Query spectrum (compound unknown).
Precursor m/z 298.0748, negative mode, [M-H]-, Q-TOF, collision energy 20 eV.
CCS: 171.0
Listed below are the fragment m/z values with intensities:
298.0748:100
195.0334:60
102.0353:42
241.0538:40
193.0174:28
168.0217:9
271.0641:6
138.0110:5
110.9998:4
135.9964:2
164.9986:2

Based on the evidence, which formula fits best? C16H14ClN3O. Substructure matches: amide; aniline nitrogen; nitrile; benzene ring; aryl chloride. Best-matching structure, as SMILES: CNC(=O)c1cc(Cl)ccc1NCc1ccccc1C#N.
